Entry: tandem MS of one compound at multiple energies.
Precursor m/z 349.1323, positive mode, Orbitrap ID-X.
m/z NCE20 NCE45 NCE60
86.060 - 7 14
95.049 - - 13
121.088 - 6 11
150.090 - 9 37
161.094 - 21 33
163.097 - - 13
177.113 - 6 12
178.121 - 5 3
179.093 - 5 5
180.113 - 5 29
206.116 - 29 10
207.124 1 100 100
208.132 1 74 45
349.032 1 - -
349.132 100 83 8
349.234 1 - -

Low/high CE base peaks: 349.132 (C16H21N4O3S+) / 207.124 (C10H15N4O+).
1. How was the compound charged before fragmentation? [M+H]+
2. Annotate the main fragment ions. 208.132 C10H16N4O+; 207.124 C10H15N4O+; 206.116 C10H14N4O+; 180.113 C9H14N3O+; 177.113 C9H13N4+; 163.097 C8H11N4+; 161.094 C9H11N3+; 150.090 C7H10N4+
3. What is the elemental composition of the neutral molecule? C16H20N4O3S
4. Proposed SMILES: c1ccc(S(=O)(=O)NCc2nc(C)cc(N3CCOCC3)n2)cc1
